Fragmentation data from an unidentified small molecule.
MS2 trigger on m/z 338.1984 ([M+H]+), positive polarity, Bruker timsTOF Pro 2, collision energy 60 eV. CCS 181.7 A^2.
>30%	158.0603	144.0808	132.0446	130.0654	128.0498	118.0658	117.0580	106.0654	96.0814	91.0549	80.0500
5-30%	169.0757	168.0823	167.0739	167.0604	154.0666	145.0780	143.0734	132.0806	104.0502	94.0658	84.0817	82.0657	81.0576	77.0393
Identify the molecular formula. C19H23N5O
Identify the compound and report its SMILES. O=C(c1cn(CC2CC2)nn1)N1CC2CCCN2Cc2ccccc21
